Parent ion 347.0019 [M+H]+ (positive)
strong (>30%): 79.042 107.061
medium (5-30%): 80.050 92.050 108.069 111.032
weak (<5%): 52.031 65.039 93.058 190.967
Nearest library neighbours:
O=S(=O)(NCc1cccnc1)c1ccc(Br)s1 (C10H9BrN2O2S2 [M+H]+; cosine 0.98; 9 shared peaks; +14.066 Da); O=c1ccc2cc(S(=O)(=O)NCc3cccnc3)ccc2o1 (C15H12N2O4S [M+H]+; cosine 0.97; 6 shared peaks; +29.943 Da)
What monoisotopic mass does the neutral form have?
345.9946
Provide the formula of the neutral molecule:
C13H12Cl2N2O3S
Assigned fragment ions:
108.069 C6H8N2+; 107.061 C6H7N2+; 93.058 C6H7N+; 92.050 C6H6N+; 80.050 C5H6N+; 79.042 C5H5N+
Can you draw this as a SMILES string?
COc1c(S(=O)(=O)NCc2cccnc2)ccc(Cl)c1Cl
Structure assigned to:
3,4-dichloro-2-methoxy-N-(pyridin-3-ylmethyl)benzenesulfonamide
Instrument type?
Orbitrap ID-X
Collision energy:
NCE 60%
